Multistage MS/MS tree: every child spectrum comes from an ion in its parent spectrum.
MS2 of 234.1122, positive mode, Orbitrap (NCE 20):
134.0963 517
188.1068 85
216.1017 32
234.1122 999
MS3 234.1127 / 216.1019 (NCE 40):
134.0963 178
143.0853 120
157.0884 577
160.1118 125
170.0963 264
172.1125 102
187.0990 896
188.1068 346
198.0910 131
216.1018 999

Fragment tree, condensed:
C13H16NO3+, minus H2O gives C13H14NO2+
State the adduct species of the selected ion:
[M+H]+
What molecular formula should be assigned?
C13H15NO3
Top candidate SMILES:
Cc1ccc(N2CC(C(=O)O)CC2=O)cc1C
